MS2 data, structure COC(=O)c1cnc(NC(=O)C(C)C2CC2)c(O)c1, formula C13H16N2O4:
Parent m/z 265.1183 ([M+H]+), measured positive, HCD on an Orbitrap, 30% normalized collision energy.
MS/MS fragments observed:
[41.039,34] C3H5+
[69.070,412] C5H9+
[97.065,72] C6H9O+
[169.061,986] C7H9N2O3+
[170.045,38]
[195.040,999] C8H7N2O4+
[265.119,39] C13H17N2O4+
